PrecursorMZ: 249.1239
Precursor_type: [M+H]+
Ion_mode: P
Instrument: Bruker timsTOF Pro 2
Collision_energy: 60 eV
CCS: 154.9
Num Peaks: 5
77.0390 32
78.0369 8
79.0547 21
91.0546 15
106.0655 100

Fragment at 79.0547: C6H7+. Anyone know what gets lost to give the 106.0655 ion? C6H9NO3. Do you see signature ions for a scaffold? 91.0546 = benzyl/tropylium, 77.0390 = phenyl. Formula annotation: C13H16N2O3. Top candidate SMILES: c1cccc2c1NC(=O)CN(C(CC)C(=O)O)C2. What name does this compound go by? 2-(2-oxo-2,3,4,5-tetrahydro-1H-1,4-benzodiazepin-4-yl)butanoic acid.
